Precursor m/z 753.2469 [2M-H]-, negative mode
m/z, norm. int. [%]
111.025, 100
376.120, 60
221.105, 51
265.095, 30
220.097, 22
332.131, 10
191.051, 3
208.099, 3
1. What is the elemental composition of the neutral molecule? C19H20FNO6
2. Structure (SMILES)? O=C(NC(C(=O)O)C1CCCOC1)c1ccc(COc2ccc(F)cc2)o1
3. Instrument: Bruker timsTOF Pro 2
4. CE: 60 eV
5. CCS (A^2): 274.9
